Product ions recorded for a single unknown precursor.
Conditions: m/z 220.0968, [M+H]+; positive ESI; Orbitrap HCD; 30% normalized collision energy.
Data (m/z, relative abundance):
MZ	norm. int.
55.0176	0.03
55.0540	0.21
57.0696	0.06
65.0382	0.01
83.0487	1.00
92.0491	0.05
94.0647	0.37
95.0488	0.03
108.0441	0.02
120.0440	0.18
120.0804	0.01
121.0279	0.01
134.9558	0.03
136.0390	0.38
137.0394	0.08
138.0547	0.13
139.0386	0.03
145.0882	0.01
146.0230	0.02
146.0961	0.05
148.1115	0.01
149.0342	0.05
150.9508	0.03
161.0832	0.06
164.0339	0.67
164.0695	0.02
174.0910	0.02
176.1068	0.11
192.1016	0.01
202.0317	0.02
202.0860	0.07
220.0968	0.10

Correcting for [M+H]+, the parent compound comes out at 220.0968 - 1.0073 = 219.0895 Da.
Entry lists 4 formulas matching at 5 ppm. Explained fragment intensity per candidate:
C12H13NO3 -0.1 ppm, 94%
C10H15F2NS +0.9 ppm, 38%
C7H14ClN5O +3.8 ppm, 47%
C6H14N5O2P +4.6 ppm, 66%
Evidence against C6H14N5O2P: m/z 148.1115 is matched only by C10H14N+ from C12H13NO3.
Taking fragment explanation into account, C12H13NO3 ranks highest (-0.1 ppm; RDBE 7).
Working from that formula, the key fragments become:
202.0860 C12H12NO2+, loss of water (H2O)
176.1068 C11H14NO+, loss of carbon dioxide (CO2)
164.0339 C8H6NO3+, loss of C4H8
138.0547 C7H8NO2+, loss of C5H6O
136.0390 C7H6NO2+, loss of C5H8O
120.0440 C7H6NO+, loss of C5H8O2
94.0647 C6H8N+, loss of C6H6O3
83.0487 C5H7O+, loss of C7H7NO2
55.0540 C4H7+, loss of C8H7NO3
For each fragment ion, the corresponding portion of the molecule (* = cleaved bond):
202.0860 *C(=O)c1ccc(NC(=O)C2CC2C)cc1
176.1068 *c1ccc(NC(=O)C2CC2C)cc1
164.0339 *C(=O)Nc1ccc(C(=O)O)cc1
138.0547 *Nc1ccc(C(=O)O)cc1
Note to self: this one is CC1CC1C(=O)Nc1ccc(C(=O)O)cc1, C12H13NO3.
